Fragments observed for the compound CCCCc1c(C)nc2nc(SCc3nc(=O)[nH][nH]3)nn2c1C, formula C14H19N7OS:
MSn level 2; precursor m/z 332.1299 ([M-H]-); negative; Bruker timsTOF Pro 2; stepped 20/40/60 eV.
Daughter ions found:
Product m/z: 96.020; 96.024; 160.075; 203.131; 204.130; 235.103
Int.: 0.17; 0.02; 0.47; 1.00; 0.04; 0.56
